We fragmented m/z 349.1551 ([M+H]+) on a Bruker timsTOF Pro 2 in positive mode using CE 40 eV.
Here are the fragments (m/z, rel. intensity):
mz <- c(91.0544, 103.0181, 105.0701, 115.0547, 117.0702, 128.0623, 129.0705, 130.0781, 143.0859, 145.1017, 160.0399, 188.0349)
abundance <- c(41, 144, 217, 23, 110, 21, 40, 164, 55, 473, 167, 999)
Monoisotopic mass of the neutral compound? 348.1474. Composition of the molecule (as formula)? C21H20N2O3. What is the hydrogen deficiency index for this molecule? 13. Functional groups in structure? amide, imide, benzene ring, pyrrolidine. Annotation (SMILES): Cc1ccc(C2CCCN2C(=O)c2ccc3c(c2)C(=O)N(C)C3=O)cc1.
